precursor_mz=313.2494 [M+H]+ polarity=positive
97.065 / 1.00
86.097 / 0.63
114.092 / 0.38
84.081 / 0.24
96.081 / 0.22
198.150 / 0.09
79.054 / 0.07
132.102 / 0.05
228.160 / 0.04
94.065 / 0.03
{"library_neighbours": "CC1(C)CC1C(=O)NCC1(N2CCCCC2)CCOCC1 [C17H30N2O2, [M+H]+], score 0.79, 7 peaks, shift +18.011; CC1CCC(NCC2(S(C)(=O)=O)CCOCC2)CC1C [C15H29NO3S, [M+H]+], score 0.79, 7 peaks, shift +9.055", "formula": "C17H32N2O3", "precursor_ion": "C17H33N2O3+", "diagnostic_ions": "84.081 = tetrahydropyridinium (piperidine type)", "smiles": "CCC(C)C(O)C(=O)NCC1(N2CCCCC2)CCOCC1", "name": "2-hydroxy-3-methyl-N-{[4-(piperidin-1-yl)oxan-4-yl]methyl}pentanamide", "instrument": "Bruker timsTOF Pro 2", "collision_energy": "40 eV", "ccs": "176.0"}
